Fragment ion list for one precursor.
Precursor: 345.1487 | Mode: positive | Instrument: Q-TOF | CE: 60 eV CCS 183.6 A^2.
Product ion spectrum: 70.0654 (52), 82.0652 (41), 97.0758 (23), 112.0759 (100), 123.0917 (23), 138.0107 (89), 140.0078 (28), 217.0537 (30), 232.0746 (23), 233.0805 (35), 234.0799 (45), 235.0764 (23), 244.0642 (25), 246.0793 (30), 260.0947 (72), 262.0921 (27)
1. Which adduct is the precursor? [M+H]+
2. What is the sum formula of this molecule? C18H21ClN4O
3. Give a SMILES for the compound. CC(=O)N1CCN(c2nc(-c3ccccc3Cl)nc(C)c2C)CC1
